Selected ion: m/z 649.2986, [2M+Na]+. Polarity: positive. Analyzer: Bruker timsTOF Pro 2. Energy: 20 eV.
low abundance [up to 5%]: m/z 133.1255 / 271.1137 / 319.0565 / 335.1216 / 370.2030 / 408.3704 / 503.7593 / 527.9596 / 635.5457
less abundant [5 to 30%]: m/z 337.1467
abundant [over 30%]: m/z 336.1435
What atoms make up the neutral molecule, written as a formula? C16H19N5O2. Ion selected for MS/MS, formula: C32H38N10NaO4+. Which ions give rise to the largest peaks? 336.1435 C16H19N5NaO2+.
